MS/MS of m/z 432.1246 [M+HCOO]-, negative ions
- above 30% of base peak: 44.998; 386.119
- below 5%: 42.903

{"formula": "C19H19ClFN5O", "fragments": "386.119 C19H18ClFN5O-", "groups": "amide, benzene ring, pyridine, piperidine, aryl fluoride, aryl chloride", "smiles": "O=C(NCc1ccc(F)c(Cl)c1)C1CCN(c2nnc3ccccn23)CC1", "name": "N-[(3-CHLORO-4-FLUOROPHENYL)METHYL]-1-{[1,2,4]TRIAZOLO[4,3-A]PYRIDIN-3-YL}PIPERIDINE-4-CARBOXAMIDE", "instrument": "Orbitrap ID-X", "collision_energy": "20% (normalized)"}
